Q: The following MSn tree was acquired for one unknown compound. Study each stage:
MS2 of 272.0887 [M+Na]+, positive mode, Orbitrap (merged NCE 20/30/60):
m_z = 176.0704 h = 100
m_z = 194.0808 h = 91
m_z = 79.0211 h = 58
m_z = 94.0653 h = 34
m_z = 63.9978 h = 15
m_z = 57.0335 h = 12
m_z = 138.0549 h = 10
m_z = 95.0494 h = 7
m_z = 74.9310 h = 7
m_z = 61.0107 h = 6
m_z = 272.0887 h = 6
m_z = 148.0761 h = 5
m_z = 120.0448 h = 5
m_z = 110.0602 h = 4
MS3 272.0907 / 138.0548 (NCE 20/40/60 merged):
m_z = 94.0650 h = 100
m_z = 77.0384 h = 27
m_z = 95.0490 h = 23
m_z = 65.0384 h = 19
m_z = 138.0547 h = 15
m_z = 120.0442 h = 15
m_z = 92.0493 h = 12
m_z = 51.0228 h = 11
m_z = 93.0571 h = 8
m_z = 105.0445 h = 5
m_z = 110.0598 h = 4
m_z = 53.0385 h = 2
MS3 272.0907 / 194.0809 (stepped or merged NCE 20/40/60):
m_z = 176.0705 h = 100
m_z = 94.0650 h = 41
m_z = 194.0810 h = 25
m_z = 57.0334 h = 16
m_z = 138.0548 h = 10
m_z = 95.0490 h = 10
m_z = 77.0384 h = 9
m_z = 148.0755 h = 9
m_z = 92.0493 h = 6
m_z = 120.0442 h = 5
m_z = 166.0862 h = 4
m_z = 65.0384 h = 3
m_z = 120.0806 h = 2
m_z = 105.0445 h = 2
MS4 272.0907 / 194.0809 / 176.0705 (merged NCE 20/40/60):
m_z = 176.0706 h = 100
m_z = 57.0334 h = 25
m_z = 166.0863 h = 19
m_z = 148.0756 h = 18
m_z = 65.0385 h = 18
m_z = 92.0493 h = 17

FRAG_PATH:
C13H15NNaO4+, minus C3H3NaO gives C10H12NO3+, minus H2O gives C10H10NO2+
{"formula": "C13H15NO4", "smiles": "COc1ccc(C)cc1N1CC(C(=O)O)CC1=O"}
